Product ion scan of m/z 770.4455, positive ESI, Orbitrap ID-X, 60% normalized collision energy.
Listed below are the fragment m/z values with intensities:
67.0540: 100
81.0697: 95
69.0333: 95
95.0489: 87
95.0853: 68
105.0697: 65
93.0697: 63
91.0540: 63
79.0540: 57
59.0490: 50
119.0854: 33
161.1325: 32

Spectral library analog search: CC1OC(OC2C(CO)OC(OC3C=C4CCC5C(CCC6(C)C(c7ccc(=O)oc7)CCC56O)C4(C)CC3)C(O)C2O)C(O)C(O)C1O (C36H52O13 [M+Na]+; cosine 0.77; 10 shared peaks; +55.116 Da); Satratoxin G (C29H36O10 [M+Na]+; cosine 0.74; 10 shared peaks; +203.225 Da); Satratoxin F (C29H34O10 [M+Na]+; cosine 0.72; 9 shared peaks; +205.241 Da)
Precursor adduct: [M+H]+
Empirical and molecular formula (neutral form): C43H63NO11
Report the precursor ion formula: C43H64NO11+
Which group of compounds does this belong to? Milbemycins
Substructures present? lactone; alcohol; methoxy
Output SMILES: C12=CC=CC(C)C(OC3CC(OC)C(O)C(C)O3)C(C)=CCC3CC(CC4(CCC(C)C(C5CCCCC5)O4)O3)OC(=O)C3C=C(C)C(=NO)C(OC1)C23O
Assigned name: selamectin
